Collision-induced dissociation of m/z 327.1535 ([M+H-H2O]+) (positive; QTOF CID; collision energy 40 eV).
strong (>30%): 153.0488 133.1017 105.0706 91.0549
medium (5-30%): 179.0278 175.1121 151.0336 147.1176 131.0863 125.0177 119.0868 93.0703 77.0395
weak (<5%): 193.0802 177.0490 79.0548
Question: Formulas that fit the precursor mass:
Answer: C13H30Cl2N4S (-0.1 ppm), C10H26FN6O2PS (+2.4 ppm), C19H24N2O2S (+2.7 ppm), C10H21N10O2P (-5.4 ppm), C15H30ClFO3S (-5.9 ppm); 64 CHNOPSFCl formulas within 10 ppm
Question: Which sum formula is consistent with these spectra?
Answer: C19H24N2O2S
Question: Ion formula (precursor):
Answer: C19H23N2OS+
Question: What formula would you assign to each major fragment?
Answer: 175.1121 C12H15O+, 153.0488 C7H9N2S+, 147.1176 C11H15+, 133.1017 C10H13+, 119.0868 C9H11+, 105.0706 C8H9+, 93.0703 C7H9+, 91.0549 C7H7+
Question: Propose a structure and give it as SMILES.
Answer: CCc1cc(C#N)c(NC(=O)CC23CC4CC(CC(O)(C4)C2)C3)s1
